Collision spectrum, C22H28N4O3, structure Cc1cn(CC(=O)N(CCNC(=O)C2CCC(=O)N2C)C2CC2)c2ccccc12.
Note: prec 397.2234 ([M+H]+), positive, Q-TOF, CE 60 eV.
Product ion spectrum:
<peaks>
(91.055, 3)
(98.060, 5)
(115.055, 4)
(117.070, 3)
(127.055, 3)
(128.050, 4)
(143.074, 12)
(144.081, 100)
</peaks>
Collision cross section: 186.4
